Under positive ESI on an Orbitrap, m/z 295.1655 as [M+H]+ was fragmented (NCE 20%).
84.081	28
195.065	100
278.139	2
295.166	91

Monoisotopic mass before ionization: 294.1580. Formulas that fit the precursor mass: C15H28ClFS (-0.7 ppm), C15H22N2O4 (+0.9 ppm), C8H22N8O2S (-1.4 ppm), C12H23FN2O5 (-3.0 ppm), C18H21F3 (-4.5 ppm); 11 CHNOPSFCl formulas within 5 ppm. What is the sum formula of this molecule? C15H22N2O4. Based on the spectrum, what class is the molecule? Phenol ethers / Anisoles. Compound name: troxipide. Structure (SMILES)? COc1cc(C(=O)NC2CCCNC2)cc(OC)c1OC.
